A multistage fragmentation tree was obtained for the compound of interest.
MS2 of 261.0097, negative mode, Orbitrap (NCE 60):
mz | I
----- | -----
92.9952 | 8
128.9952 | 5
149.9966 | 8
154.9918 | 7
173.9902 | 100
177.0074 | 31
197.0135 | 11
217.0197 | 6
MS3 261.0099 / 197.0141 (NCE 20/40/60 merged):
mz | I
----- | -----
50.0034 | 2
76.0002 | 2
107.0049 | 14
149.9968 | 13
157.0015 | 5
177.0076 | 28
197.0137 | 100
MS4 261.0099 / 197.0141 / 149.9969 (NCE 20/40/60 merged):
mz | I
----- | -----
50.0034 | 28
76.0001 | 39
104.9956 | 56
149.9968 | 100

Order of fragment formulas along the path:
C7H3F6N2O2-, minus CHFO2 gives C6H2F5N2-, minus CH2FN gives C5F4N-
1. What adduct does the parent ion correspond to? [M-H]-
2. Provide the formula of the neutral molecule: C7H4F6N2O2
3. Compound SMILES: C(F)(F)(F)c1c(C(=O)O)c(C(F)(F)F)nn1C
